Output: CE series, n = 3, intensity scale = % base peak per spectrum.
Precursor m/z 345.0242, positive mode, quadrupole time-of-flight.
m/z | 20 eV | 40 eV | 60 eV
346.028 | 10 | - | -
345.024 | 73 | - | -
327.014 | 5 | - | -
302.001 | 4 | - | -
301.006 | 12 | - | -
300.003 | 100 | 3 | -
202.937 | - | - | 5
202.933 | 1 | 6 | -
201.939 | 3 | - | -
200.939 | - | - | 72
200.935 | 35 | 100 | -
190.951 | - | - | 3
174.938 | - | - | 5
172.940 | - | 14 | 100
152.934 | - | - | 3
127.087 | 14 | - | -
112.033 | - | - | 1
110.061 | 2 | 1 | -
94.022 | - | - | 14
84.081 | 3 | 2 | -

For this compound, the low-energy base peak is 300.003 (C12H12BrFNO2+) and the high-energy base peak is 172.940 (C6H3BrF+).
- Identify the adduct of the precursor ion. [M+H]+
- Neutral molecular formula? C13H14BrFN2O3
- Structure, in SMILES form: NC(=O)C1(O)CCCN(C(=O)c2ccc(Br)c(F)c2)C1
